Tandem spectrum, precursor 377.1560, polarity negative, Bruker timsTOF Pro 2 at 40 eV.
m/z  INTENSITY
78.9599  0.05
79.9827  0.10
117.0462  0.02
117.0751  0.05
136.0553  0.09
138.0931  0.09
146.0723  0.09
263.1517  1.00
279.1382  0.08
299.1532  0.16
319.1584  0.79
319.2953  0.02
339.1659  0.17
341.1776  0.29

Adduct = [M+Cl]-
Candidate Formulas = C16H24F2N4O2 (-0.4 ppm), C15H31FO5S (-3.0 ppm), C15H29ClF2N2O2 (-5.7 ppm); 40 CHNOPSFCl formulas within 10 ppm
Formula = C16H24F2N4O2
Smiles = COC1CCC(NC(=O)c2cnn3c2NC(C)CC3C(F)F)CC1
